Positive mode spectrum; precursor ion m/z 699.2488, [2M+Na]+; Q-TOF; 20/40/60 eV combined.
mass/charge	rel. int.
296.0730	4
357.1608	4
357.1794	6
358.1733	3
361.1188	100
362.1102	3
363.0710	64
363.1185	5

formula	C16H22N2O4S
rdbe	7
